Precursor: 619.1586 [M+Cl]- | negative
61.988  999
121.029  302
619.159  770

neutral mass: 584.1894
candidate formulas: C28H34F2O9S (+0.1 ppm), C30H32O12 (-0.3 ppm), C24H29Cl2F3N10 (-2.4 ppm), C17H35Cl2F5N6O6 (-4.0 ppm); 372 CHNOPSFCl formulas within 5 ppm
formula: C30H32O12
class: Prenol lipids / Terpene glycosides
np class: Terpenoids > Monoterpenoids > Pinane monoterpenoids
name: Benzoylpaeoniflorin
smiles: CC12CC3(O)OC(O1)C1(COC(=O)c4ccccc4)C3CC21OC1OC(COC(=O)c2ccccc2)C(O)C(O)C1O
instrument: Orbitrap ID-X
collision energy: 20% (normalized)
